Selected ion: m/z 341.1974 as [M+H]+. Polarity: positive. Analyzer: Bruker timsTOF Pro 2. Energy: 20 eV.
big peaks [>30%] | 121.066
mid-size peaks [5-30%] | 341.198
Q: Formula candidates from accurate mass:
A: C19H24N4O2 (+0.6 ppm), C12H24N10S (-1.4 ppm), C16H30F2O3S (+5.1 ppm), C15H32O6S (-5.4 ppm), C17H23F3N4 (+7.8 ppm); 36 CHNOPSFCl formulas within 10 ppm
Q: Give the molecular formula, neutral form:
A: C19H24N4O2
Q: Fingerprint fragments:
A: 121.066 = methoxybenzyl
Q: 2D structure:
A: COc1ccc(CN2CCCN(C(=O)c3cnc(C)cn3)CC2)cc1
